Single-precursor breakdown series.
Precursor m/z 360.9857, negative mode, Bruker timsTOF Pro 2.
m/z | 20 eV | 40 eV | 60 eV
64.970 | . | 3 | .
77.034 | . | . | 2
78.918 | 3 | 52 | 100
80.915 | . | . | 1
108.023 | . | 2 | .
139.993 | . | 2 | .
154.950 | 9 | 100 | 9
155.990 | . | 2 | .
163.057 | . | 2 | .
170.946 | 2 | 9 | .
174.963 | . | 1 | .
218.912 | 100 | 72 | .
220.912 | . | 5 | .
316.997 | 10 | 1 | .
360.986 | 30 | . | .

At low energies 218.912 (C6H4BrO2S-) dominates the spectrum; 78.918 (Br-) does so at high energies.
1. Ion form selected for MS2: [M-H]-
2. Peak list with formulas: 316.997 C11H14BrN2O2S-, 218.912 C6H4BrO2S-, 154.950 C6H4Br-, 78.918 Br-
3. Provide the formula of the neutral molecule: C12H15BrN2O4S
4. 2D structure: CN1CCN(S(=O)(=O)c2ccc(C(=O)O)cc2Br)CC1
